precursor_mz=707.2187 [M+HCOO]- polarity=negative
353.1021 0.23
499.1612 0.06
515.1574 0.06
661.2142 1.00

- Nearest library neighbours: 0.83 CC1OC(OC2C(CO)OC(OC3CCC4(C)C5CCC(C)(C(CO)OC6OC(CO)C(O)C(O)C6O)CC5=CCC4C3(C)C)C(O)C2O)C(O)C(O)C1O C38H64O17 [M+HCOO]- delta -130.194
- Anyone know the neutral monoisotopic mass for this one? 662.2211
- Identify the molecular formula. C32H38O15
- Parent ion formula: C33H39O17-
- What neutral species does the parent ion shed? CH2O2 (formic acid from the adduct) to 661.2142
- What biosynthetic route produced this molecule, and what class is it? Shikimates and Phenylpropanoids > Flavonoids
- Structure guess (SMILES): CC(C)=CCc1c(OC2OC(CO)C(O)C(O)C2O)cc(O)c2c(=O)c(OC3OC(C)C(O)C(O)C3O)c(-c3ccc(O)cc3)oc12
- Identify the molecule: Epimedoside A
- Reported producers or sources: Epimedium diphyllum, Vancouveria hexandra, Epimedium sagittatum and 6 more
- Instrument: Orbitrap ID-X
- CE: NCE 20
